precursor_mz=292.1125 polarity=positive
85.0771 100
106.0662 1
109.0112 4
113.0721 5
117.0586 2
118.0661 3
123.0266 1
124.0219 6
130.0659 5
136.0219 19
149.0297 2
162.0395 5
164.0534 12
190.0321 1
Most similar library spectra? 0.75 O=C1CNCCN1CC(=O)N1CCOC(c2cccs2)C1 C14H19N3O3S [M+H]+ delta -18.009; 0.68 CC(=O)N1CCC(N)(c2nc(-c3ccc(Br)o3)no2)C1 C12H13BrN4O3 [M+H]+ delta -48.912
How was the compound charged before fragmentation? [M+H]+
Which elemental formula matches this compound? C14H17N3O2S
Write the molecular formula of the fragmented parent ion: C14H18N3O2S+
Annotate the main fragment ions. 164.0534 C9H10NS+; 136.0219 C7H6NS+; 85.0771 C4H9N2+
Groups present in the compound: amide, lactam, tertiary amine, thioether, benzene ring, piperazine
Structure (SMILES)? O=C1CN(CC(=O)N2CCSc3ccccc32)CCN1
Instrument: Bruker timsTOF Pro 2
Collision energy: 60 eV
Collision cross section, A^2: 169.0
